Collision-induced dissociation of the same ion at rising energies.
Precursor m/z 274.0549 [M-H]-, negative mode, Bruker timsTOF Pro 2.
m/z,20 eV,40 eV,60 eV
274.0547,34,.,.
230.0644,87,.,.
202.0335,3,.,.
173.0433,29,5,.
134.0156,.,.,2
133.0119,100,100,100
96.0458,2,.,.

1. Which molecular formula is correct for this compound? C14H13NO3S
2. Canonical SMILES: O=C(O)C1CCCN1C(=O)c1cc2ccccc2s1
